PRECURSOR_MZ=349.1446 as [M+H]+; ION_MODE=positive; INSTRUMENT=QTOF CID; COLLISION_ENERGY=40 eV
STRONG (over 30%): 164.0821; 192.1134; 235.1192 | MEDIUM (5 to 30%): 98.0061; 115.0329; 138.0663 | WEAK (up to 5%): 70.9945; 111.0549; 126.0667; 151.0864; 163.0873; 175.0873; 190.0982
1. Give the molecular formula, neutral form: C15H20N6O2S
2. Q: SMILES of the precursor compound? Cn1ccnc(N2CCCC(NC(=O)NCc3cscn3)C2)c1=O
